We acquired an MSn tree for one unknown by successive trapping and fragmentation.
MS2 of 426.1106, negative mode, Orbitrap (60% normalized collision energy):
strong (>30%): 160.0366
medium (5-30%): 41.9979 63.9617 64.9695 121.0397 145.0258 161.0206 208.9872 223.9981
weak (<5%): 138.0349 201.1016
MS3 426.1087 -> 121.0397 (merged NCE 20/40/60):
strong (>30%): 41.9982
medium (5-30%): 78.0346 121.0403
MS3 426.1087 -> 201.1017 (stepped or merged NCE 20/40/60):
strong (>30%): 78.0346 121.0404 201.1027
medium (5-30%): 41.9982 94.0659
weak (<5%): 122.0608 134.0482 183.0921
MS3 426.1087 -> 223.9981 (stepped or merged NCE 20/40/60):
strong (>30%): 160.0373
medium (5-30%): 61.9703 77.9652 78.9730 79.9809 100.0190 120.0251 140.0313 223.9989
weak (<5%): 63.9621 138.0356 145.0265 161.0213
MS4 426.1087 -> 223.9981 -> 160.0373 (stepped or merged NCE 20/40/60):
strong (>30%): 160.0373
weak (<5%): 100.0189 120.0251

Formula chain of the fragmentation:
C19H19F3N3O3S- -(C13H14F3NO2S)-> C6H5N2O-
How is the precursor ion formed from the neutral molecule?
[M-H]-
Formula:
C19H20F3N3O3S
Propose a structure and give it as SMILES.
O=C(c1ccncc1)N1CCC(CNS(=O)(=O)c2ccc(C(F)(F)F)cc2)CC1
